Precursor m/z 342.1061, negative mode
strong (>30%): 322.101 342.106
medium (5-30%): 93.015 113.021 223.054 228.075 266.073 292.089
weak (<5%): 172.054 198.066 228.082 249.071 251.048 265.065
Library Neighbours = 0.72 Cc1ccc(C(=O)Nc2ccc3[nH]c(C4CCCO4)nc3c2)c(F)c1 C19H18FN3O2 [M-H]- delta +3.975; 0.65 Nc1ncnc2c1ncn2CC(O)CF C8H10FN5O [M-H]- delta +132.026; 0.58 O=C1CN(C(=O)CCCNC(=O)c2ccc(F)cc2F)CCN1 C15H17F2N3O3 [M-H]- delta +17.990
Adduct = [M-H]-
Neutral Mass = 343.1132
Formula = C18H15F2N3O2
Precursor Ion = C18H14F2N3O2-
Name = 2,6-difluoro-N-[2-(oxolan-2-yl)-1H-1,3-benzodiazol-5-yl]benzamide
Smiles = O=C(Nc1ccc2[nH]c(C3CCCO3)nc2c1)c1c(F)cccc1F
Instrument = Bruker timsTOF Pro 2
Collision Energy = 20/40/60 eV combined
Ccs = 178.7
